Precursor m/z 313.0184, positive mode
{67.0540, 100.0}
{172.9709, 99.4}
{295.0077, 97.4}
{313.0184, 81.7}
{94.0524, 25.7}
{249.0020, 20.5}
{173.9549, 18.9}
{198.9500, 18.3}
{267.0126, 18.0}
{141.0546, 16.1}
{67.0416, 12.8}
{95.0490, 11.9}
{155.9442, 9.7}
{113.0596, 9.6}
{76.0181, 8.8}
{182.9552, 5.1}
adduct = [M+H]+
neutral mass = 312.0110
formula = C12H13BrN2O3
fragments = 295.0077 C12H12BrN2O2+; 172.9709 C5H6BrN2+; 67.0540 C5H7+
neutral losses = H2O (water) to 295.0077
groups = carboxylic acid; amide; pyridine; aryl bromide
smiles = O=C(O)C1CCC(C(=O)Nc2ccc(Br)cn2)C1
instrument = Orbitrap ID-X, MSn scans merged into one pseudo-MS2
collision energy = stepped or merged NCE 20/30/40/60
